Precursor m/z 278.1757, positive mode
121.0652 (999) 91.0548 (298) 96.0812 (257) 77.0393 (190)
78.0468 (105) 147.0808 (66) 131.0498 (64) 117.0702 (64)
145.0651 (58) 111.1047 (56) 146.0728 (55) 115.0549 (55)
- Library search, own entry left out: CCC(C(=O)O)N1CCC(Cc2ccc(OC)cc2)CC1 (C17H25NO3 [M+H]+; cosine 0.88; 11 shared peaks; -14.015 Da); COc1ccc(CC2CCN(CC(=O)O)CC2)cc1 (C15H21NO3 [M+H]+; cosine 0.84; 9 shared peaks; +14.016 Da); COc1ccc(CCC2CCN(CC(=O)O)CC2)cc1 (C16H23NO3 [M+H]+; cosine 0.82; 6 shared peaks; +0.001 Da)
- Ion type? [M+H]+
- Neutral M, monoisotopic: 277.1678
- Formula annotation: C16H23NO3
- Output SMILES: COc1ccc(CC2CCN(C(C)C(=O)O)CC2)cc1
- Compound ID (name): 2-{4-[(4-methoxyphenyl)methyl]piperidin-1-yl}propanoic acid
- Which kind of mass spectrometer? Bruker timsTOF Pro 2
- Energy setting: 60 eV
- CCS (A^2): 172.5
